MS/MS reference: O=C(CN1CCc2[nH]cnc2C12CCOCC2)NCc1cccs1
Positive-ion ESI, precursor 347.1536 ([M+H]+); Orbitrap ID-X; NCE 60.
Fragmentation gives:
m/z                relative abundance
=====================================
97.011             100
108.081            3
120.081            3
133.076            5
135.092            24
147.092            11
148.100            6
159.092            3
165.102            3
175.087            6
192.113            30
204.113            27
222.124            2
288.117            32
